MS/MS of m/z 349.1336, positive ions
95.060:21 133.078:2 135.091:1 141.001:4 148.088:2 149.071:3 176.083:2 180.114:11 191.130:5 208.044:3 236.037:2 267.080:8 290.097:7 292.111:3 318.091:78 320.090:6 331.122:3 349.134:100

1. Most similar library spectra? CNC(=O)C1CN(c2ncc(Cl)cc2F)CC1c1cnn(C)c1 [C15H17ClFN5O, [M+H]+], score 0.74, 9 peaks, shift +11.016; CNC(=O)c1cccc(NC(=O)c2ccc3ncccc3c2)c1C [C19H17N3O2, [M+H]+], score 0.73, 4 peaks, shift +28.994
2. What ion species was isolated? [M+H]+
3. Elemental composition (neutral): C16H20N4O3S
4. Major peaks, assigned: 318.091 C15H16N3O3S+, 290.097 C14H16N3O2S+, 267.080 C12H15N2O3S+, 180.114 C9H14N3O+, 95.060 C5H7N2+
5. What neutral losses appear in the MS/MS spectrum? CH5N (methylamine) to 318.091
6. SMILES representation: c1cccc(S(=O)(=O)N2CC(C(=O)NC)C(c3cnn(C)c3)C2)c1
7. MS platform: Bruker timsTOF Pro 2
8. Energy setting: 20 eV
9. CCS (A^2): 180.6
